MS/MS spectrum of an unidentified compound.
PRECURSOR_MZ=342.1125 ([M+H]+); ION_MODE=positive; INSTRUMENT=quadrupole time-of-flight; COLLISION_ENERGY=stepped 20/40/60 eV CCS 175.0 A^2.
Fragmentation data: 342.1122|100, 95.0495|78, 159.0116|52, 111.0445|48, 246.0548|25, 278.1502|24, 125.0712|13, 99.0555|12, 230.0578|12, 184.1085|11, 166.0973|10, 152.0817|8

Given [M+H]+, one obtains M = 342.1125 - 1.0073 = 341.1052 Da.
Formula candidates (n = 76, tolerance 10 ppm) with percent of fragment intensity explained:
C14H19N3O5S +2.0 ppm, 100%
C9H20ClN7O3S +4.5 ppm, 100%
C12H16FN7O2S -5.3 ppm, 92%
Candidate C14H19N3O5S preferred (+2.0 ppm, RDBE 7); candidates such as C9H20ClN7O3S achieve the same coverage only with more heteroatom kinds.
Main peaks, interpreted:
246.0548 C8H12N3O4S+, loss of C6H8O
230.0578 C8H12N3O3S+, loss of C6H8O2
184.1085 C8H14N3O2+, loss of C6H6O3S
159.0116 C6H7O3S+, loss of C8H13N3O2
125.0712 C6H9N2O+, loss of C8H11NO4S
99.0555 C4H7N2O+, loss of C10H13NO4S
95.0495 C6H7O+, loss of C8H13N3O4S
Substructures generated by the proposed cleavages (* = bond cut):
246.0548 *S(=O)(=O)N1CCOC(c2nnc(CC)o2)C1
184.1085 *N1CCOC(c2nnc(CC)o2)C1
159.0116 *S(=O)(=O)c1cc(C)oc1C
125.0712 *CC(*)c1nnc(CC)o1
Record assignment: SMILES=CCc1nnc(C2CN(S(=O)(=O)c3cc(C)oc3C)CCO2)o1; formula=C14H19N3O5S
